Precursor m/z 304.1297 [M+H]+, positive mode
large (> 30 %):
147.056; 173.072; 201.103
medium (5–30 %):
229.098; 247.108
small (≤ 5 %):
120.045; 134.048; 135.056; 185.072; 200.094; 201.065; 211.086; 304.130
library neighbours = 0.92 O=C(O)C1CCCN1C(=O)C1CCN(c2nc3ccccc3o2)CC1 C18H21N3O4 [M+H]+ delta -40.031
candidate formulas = C15H17N3O4 (+1.7 ppm), C8H14F5N7 (-2.2 ppm), C18H16F3N (-3.5 ppm), C13H14FN7O (-6.5 ppm); 37 CHNOPSFCl formulas within 10 ppm
formula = C15H17N3O4
fragments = 201.103 C12H13N2O+; 173.072 C10H9N2O+; 147.056 C8H7N2O+
smiles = c1ccc2nc(N3CCC(C(=O)OCC(N)=O)CC3)oc2c1
instrument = Bruker timsTOF Pro 2
collision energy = 40 eV
ccs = 161.4
